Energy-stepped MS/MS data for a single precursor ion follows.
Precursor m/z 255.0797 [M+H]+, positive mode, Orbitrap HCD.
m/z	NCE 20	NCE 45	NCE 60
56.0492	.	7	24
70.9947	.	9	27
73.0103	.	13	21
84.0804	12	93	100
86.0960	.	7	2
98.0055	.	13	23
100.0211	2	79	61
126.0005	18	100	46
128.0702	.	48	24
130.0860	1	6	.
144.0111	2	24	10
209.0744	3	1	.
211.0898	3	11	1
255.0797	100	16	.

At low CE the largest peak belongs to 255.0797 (C11H15N2O3S+); by high CE, 84.0804 (C5H10N+) is largest.
What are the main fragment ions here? 211.0898 C10H15N2OS+, 128.0702 C6H10NO2+, 126.0005 C5H4NOS+, 100.0211 C4H6NS+, 98.0055 C4H4NS+, 84.0804 C5H10N+, 56.0492 C3H6N+. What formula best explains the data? C11H14N2O3S. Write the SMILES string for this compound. Cc1ncsc1C(=O)N1CCCCC1C(=O)O.
